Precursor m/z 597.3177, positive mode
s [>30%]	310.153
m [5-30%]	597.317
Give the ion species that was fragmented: [2M+Na]+
Suggest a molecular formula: C16H21N3O2
Which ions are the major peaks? 310.153 C16H21N3NaO2+
MS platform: Bruker timsTOF Pro 2
Collision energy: 20 eV
Collision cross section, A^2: 258.6
